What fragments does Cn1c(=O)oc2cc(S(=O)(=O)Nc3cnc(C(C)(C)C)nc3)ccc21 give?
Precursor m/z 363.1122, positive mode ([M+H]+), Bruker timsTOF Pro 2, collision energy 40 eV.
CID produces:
109.0638(0.03); 109.0765(0.07); 136.0877(1.00) (C7H10N3+); 150.1032(0.16) (C8H12N3+); 151.1109(0.32);
214.0650(0.02); 363.1125(0.09) (C16H19N4O4S+)
